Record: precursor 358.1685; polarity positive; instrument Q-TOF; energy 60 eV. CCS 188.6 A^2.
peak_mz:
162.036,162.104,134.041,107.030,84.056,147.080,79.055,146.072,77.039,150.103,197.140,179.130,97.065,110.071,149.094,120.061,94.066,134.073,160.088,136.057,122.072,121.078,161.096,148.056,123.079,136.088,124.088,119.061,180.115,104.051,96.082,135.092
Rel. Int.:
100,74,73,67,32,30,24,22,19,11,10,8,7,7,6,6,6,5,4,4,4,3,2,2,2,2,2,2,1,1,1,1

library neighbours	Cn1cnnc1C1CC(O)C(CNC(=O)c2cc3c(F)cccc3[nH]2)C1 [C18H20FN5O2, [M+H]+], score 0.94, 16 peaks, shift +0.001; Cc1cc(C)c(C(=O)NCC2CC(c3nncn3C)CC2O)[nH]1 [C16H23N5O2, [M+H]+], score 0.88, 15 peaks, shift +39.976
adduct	[M+H]+
candidate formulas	C18H20FN5O2 (+3.1 ppm), C19H29Cl2NO (-3.9 ppm), C14H26ClF2N3O3 (-5.2 ppm); 52 CHNOPSFCl formulas within 10 ppm
formula	C18H20FN5O2
fragments	197.140 C9H17N4O+; 162.036 C9H5FNO+; 150.103 C8H12N3+; 134.041 C8H5FN+; 97.065 C6H9O+; 84.056 C3H6N3+; 79.055 C6H7+; 77.039 C6H5+
smiles	Cn1cnnc1C1CC(O)C(CNC(=O)c2cc3cc(F)ccc3[nH]2)C1
